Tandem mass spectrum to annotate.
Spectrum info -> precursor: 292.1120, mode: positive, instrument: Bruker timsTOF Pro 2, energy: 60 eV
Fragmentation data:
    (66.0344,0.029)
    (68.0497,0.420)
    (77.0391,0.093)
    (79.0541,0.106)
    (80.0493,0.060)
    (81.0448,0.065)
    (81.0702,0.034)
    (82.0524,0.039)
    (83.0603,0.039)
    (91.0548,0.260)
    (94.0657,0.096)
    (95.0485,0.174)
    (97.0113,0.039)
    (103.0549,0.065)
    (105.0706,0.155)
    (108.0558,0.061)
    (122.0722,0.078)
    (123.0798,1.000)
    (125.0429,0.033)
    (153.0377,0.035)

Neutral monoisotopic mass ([M+H]+): 292.1120 - 1.0073 = 291.1047 Da
Of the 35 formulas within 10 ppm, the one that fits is C14H17N3O2S (+2.0 ppm, RDBE 8).
Annotated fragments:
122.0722 C6H8N3+, loss of C8H10O2S
105.0706 C8H9+, loss of C6H9N3O2S
103.0549 C8H7+, loss of C6H11N3O2S
91.0548 C7H7+, loss of C7H11N3O2S
77.0391 C6H5+, loss of C8H13N3O2S; phenyl
Hence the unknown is Cc1ccc(S(=O)(=O)Cc2nc(C3CC3)n[nH]2)cc1C, corresponding to C14H17N3O2S.
